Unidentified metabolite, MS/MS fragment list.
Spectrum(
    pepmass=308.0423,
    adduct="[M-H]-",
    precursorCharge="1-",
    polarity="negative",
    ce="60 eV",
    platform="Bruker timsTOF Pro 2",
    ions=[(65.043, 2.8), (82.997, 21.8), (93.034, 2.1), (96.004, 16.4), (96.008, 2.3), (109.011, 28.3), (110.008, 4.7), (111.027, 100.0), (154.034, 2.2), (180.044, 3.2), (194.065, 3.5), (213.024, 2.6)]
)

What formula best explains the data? C14H15NO3S2
Groups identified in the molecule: carboxylic acid; amide; thiophene
Substance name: 3-[(2,5-dimethylthiophen-3-yl)formamido]-3-(thiophen-2-yl)propanoic acid
Identify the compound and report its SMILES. Cc1cc(C(=O)NC(CC(=O)O)c2cccs2)c(C)s1
